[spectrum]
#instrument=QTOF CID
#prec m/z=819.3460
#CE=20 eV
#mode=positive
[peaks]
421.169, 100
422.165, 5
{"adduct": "[2M+Na]+", "formula": "C21H26N4O2S"}
